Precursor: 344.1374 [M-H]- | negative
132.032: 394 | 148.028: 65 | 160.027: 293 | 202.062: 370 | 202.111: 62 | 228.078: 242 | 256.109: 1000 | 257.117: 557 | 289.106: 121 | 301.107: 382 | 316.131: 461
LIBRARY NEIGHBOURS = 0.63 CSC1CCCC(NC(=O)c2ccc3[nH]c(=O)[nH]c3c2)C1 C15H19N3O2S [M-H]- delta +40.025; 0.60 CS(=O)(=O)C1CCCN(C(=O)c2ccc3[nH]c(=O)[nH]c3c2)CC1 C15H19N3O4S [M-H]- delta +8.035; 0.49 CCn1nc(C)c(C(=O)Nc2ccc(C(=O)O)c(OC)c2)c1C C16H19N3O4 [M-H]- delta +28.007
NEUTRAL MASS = 345.1437
FORMULA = C16H19N5O4
SMILES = COc1ccc(C(=O)NC2CCC(C(=O)O)CC2)cc1-n1cnnn1
INSTRUMENT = Orbitrap ID-X
COLLISION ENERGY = 30% (normalized)
